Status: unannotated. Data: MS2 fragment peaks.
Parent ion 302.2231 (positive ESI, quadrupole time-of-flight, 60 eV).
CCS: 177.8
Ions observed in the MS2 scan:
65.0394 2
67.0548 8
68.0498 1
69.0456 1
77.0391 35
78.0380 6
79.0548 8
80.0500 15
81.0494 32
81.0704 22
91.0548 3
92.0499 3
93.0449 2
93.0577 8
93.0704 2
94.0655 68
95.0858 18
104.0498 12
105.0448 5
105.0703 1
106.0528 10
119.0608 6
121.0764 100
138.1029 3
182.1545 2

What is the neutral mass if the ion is [M+H]+? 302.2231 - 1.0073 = 301.2158 Da.
We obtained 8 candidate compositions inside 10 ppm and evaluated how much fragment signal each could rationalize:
C18H27N3O +1.4 ppm, 89%
C15H28FN3O2 -2.4 ppm, 42%
C11H24FN9 +6.5 ppm, 82%
Best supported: C18H27N3O, mass error +1.4 ppm, RDBE 7.
Taking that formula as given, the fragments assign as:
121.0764 C7H9N2+, loss of C11H19NO
95.0858 C7H11+, loss of C11H17N3O
94.0655 C6H8N+, loss of C12H20N2O
81.0704 C6H9+, loss of C12H19N3O
80.0500 C5H6N+, loss of C13H22N2O
Cleaved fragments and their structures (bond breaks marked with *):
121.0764 *C1CCc2[nH]ncc2C1
95.0858 *CC1CCCCC1*
81.0704 *C1CCCCC1*
This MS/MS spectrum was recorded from C1CC2CCCCC2C(C(=O)NC2CCc3[nH]ncc3C2)C1, which has the formula C18H27N3O.
